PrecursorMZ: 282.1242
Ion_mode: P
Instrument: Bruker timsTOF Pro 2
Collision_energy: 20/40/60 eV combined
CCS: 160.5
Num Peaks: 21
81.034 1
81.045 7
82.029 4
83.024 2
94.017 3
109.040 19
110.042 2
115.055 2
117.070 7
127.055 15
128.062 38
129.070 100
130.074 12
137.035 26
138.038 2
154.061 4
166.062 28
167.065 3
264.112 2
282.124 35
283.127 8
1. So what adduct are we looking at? [M+H]+
2. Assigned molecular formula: C16H15N3O2
3. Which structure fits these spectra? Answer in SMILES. COc1ccc(C(=O)NC2C3Cc4ccccc4C32)nn1
